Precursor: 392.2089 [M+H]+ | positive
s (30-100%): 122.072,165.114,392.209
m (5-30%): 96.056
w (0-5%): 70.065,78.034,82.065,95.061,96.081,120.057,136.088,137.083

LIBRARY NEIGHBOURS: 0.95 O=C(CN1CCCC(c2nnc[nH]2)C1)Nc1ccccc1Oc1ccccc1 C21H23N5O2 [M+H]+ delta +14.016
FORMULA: C22H25N5O2
FRAGMENTS: 165.114 C8H13N4+; 122.072 C6H8N3+; 96.056 C4H6N3+
NAME: N-[2-(4-methylphenoxy)phenyl]-2-[3-(4H-1,2,4-triazol-3-yl)piperidin-1-yl]acetamide
SMILES: Cc1ccc(Oc2ccccc2NC(=O)CN2CCCC(c3nnc[nH]3)C2)cc1
INSTRUMENT: Bruker timsTOF Pro 2
COLLISION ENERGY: 20/40/60 eV combined
CCS: 200.2
